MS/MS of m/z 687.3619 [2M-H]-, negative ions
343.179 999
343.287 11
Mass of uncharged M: 344.1848. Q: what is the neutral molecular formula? C18H24N4O3. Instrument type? Bruker timsTOF Pro 2. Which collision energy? 20 eV. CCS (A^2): 271.1.
